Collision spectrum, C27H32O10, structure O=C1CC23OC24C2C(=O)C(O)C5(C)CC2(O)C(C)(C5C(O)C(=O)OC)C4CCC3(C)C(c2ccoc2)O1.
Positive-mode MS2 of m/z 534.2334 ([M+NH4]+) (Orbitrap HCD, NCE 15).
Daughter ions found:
125.0595:5[C7H9O2+] 439.1757:10[C25H27O7+] 449.1609:6[C26H25O7+] 453.1905:5[C26H29O7+] 457.1855:5[C25H29O8+] 481.1866:11[C27H29O8+] 499.1962:21[C27H31O9+] 517.2073:100[C27H33O10+]
